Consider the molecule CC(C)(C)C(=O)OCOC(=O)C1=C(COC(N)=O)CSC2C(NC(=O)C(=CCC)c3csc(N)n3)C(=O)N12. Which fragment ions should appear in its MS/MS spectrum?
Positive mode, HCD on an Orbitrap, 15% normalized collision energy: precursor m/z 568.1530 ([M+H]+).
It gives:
strong (>30%): 208.0540 [C9H10N3OS+] 347.0633 [C15H15N4O2S2+] 507.1371 [C22H27N4O6S2+]
medium (5-30%): 181.0431 [C8H9N2OS+] 272.0954 [C12H18NO4S+] 303.0735 [C14H15N4S2+] 477.1266 [C21H25N4O5S2+] 479.1427 [C21H27N4O5S2+]
